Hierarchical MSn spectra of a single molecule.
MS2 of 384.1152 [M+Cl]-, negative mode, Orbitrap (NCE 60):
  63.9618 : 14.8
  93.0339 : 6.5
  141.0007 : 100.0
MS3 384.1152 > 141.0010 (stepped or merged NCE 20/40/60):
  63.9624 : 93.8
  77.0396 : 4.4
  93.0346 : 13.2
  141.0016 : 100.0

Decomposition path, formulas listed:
C17H23ClN3O3S- -(C11H18ClN3O)-> C6H5O2S-
- Molecular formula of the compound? C17H23N3O3S
- Structure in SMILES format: Cc1cc(NC(=O)CCCS(=O)(=O)c2ccccc2)n(C(C)C)n1
